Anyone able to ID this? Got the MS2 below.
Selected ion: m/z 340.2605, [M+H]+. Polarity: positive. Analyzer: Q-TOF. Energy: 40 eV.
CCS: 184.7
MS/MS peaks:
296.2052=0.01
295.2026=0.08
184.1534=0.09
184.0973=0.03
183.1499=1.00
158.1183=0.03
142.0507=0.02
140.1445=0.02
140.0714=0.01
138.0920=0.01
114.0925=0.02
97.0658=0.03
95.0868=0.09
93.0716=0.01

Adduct [M+H]+ -> M = 340.2605 - 1.0073 = 339.2532 Da
Considering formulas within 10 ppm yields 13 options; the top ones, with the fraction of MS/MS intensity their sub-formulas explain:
C11H33N9OS +1.0 ppm, 9%
C18H33N3O3 +3.0 ppm, 86%
C16H35F2N3S +3.7 ppm, 10%
C12H34N7O2P +6.1 ppm, 12%
C11H30FN9O2 +7.6 ppm, 10%
Selected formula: C18H33N3O3 (error +3.0 ppm, RDBE 4).
Reading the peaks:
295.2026 C16H27N2O3+, loss of dimethylamine or ethylamine (C2H7N)
184.0973 C9H14NO3+, loss of C9H20N2
183.1499 C10H19N2O+, loss of C8H15NO2
95.0868 C7H11+, loss of C11H23N3O3
Possible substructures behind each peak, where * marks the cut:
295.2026 *CC1(CNC(=O)N2CCOC3(CCOC3C)C2)CCCC1
184.0973 *C(=O)N1CCOC2(CCOC2C)C1
183.1499 *C(=O)NCC1(CN(C)C)CCCC1
95.0868 *CC1(C*)CCCC1
The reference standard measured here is N-({1-[(dimethylamino)methyl]cyclopentyl}methyl)-1-methyl-2,6-dioxa-9-azaspiro[4.5]decane-9-carboxamide, C18H33N3O3, C(N(C)C)C1(CNC(=O)N2CCOC3(CCOC3C)C2)CCCC1.
